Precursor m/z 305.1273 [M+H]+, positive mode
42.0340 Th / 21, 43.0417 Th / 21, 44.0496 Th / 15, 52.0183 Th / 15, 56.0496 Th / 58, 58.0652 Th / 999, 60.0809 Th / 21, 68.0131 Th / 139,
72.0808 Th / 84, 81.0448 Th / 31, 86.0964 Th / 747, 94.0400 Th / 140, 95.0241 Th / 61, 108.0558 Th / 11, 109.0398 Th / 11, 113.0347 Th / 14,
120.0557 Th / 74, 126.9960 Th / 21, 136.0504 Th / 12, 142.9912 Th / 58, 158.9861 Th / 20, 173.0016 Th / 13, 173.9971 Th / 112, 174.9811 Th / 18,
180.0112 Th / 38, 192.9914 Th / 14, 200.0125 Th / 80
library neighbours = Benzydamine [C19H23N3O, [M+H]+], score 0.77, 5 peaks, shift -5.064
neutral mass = 304.1205
formula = C11H20N4O4S
smiles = CCOC(=O)c1cn[nH]c1S(=O)(=O)NCCN(C)CC
instrument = Orbitrap ID-X
collision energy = NCE 60%
